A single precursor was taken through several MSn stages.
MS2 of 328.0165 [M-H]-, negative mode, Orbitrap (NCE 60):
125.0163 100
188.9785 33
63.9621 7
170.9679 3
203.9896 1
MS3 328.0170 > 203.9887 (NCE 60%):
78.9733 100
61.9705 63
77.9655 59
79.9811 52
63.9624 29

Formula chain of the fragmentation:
C12H11ClN3O4S- -(C5H4N2O2)-> C7H7ClNO2S-
1. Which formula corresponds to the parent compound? C12H12ClN3O4S
2. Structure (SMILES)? Cc1cc(Cl)ccc1S(=O)(=O)Nc1cnn(CC(=O)O)c1
